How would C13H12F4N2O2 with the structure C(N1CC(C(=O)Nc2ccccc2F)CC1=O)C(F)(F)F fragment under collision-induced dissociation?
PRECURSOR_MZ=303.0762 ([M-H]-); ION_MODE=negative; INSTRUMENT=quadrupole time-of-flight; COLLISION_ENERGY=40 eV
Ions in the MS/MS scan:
High (above 30% of base peak) | 118.030
Mid (5-30%) | 110.042,144.046,158.062,90.035,160.022,112.021,140.015,172.041
Low (below 5%) | 195.056,103.996,192.047
